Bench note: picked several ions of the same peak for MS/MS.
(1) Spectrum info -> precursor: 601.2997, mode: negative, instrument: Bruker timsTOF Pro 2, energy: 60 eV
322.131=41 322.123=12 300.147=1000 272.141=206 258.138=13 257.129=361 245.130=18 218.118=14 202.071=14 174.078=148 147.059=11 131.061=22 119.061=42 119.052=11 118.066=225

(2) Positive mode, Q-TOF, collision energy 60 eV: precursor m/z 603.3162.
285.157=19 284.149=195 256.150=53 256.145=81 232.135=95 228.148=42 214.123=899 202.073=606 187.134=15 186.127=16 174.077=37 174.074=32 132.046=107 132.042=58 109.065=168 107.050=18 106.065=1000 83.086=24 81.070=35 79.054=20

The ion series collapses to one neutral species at 301.1535 from 601.2997 as [2M-H]-; 301.1545 from 603.3162 as [2M+H]+.
What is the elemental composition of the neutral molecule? C15H19N5O2. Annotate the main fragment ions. from the [2M-H]- precursor, 300.147 C15H18N5O2-; 174.078 C8H8N5-; 118.066 C8H8N-. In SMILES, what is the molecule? O=C(Nc1ccc(Cc2nnn[nH]2)cc1)C1(O)CCCCC1. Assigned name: 1-hydroxy-N-{4-[(1H-1,2,3,4-tetrazol-5-yl)methyl]phenyl}cyclohexane-1-carboxamide.
